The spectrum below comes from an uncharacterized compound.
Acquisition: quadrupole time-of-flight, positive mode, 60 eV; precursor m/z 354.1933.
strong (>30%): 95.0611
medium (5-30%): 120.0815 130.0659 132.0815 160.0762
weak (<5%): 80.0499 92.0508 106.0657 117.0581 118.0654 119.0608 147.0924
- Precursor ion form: [M+H]+
- What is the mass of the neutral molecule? 353.1852
- Calculated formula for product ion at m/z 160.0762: C10H10NO+
- Which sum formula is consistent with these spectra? C19H23N5O2
- Structure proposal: C1(c2ccncc2)C(C(=O)NCc2cnn(C)c2)CCC(=O)N1C1CC1
